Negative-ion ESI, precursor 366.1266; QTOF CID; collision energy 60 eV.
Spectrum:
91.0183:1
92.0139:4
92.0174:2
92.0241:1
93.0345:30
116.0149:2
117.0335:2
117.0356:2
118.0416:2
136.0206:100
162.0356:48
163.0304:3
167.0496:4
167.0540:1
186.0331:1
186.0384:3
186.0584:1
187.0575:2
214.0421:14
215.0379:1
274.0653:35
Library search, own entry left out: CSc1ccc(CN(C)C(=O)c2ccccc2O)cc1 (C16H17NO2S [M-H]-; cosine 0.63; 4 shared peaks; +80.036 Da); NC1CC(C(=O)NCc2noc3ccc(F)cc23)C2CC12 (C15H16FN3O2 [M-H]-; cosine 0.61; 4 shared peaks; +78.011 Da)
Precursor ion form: [M-H]-
Which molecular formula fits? C20H18FN3O3
Give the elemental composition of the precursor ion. C20H17FN3O3-
Product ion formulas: 274.0653 C13H9FN3O3-; 167.0496 C12H7O-; 93.0345 C6H5O-; 92.0139 C5H2NO-
Tentative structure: COC(=O)c1ccc(NC(C)c2ccc(Oc3ccccc3)c(F)c2)nn1
Title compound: methyl 6-{[1-(3-fluoro-4-phenoxyphenyl)ethyl]amino}pyridazine-3-carboxylate
